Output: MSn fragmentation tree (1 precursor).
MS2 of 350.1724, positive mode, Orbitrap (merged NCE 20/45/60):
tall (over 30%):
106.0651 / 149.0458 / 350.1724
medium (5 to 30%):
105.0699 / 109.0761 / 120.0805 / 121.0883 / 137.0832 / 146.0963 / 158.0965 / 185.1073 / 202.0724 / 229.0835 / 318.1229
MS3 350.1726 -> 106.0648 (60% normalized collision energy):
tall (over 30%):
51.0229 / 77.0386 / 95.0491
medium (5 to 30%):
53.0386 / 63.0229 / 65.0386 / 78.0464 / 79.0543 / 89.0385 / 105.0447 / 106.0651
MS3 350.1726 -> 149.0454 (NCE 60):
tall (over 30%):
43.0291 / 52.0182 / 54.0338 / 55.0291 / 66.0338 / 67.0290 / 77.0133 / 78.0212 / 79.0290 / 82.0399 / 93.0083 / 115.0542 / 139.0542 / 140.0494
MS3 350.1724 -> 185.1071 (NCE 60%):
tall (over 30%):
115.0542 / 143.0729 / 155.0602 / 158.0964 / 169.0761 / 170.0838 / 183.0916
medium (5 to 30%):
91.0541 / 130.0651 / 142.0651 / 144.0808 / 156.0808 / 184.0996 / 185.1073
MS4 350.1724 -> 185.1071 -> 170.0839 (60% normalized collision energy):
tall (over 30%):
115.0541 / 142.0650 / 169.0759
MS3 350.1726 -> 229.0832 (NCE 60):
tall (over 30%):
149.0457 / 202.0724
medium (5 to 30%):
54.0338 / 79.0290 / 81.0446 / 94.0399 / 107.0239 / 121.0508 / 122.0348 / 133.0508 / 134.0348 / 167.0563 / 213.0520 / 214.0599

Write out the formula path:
C18H20N7O+ -(C12H15N3)-> C6H5N4O+
C18H20N7O+ -(C6H7N5O)-> C12H13N2+ -(CH3)-> C11H10N2+
C18H20N7O+ -(C8H11N)-> C10H9N6O+
Which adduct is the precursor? [M+H]+. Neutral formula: C18H19N7O. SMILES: Cc1ccc(C)c(-n2ncc(Nc3nc4c(cnn4C)c(=O)[nH]3)c2C)c1.
